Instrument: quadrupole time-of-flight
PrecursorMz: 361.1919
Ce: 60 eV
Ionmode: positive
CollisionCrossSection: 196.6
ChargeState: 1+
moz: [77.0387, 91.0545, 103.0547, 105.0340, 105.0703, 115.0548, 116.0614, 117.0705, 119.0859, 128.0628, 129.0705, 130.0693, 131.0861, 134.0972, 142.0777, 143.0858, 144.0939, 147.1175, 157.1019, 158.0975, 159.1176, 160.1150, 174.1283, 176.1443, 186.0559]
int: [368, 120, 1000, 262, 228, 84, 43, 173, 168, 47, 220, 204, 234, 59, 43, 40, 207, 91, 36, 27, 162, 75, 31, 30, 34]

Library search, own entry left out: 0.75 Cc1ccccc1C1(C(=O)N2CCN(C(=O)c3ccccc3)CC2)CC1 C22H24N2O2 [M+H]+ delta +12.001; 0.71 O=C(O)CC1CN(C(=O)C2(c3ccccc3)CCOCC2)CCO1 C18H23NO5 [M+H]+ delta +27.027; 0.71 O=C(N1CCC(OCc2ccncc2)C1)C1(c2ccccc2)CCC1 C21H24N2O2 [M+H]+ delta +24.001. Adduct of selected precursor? [M+H]+. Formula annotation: C23H24N2O2. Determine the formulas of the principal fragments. 131.0861 C10H11+, 103.0547 C8H7+, 77.0387 C6H5+. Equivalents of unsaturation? 13. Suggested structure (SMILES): CC(C)c1cccc2c1CCN(C(=O)Cc1coc(-c3ccccc3)n1)C2.
